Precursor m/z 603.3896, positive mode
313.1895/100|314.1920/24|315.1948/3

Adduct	[2M+Na]+
Formula	C17H26N2O2
Instrument	Bruker timsTOF Pro 2
Collision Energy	20/40/60 eV combined
Ccs	270.2
